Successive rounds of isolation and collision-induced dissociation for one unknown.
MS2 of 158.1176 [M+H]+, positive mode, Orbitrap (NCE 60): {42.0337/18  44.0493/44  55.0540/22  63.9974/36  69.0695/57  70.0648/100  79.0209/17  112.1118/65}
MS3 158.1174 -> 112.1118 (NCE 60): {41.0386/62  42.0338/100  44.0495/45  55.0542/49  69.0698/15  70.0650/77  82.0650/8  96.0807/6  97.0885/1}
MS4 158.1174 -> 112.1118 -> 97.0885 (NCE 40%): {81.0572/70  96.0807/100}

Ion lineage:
C8H16NO2+ -(CH2O2)-> C7H14N+ -(CH3)-> C6H11N+
FORMULA	C8H15NO2
SMILES	CC1CCN(CC(=O)O)CC1
